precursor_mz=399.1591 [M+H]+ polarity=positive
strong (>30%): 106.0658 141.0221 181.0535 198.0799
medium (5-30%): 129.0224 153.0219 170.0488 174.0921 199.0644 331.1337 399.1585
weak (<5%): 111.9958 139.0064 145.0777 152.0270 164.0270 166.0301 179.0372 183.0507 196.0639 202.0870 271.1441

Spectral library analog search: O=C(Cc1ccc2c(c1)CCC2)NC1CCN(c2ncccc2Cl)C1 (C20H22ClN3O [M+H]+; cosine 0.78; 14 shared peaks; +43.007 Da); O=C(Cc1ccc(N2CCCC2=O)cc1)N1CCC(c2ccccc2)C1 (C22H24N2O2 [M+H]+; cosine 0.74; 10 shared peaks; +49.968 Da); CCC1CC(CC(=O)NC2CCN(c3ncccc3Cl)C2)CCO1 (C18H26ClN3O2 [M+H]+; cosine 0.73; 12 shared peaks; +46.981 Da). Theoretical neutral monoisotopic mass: 398.1510. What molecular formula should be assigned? C21H23ClN4O2. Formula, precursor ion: C21H24ClN4O2+. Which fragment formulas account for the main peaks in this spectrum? 198.0799 C9H13ClN3+; 181.0535 C9H10ClN2+; 106.0658 C7H8N+. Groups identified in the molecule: amide; benzene ring; pyridine; pyrrolidine; aryl chloride. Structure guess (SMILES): O=C(Cc1ccc(NC(=O)C2CC2)cc1)NC1CCN(c2ncccc2Cl)C1. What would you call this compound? N-[4-({[1-(3-chloropyridin-2-yl)pyrrolidin-3-yl]carbamoyl}methyl)phenyl]cyclopropanecarboxamide. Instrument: Bruker timsTOF Pro 2. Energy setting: 40 eV. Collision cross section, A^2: 187.3.
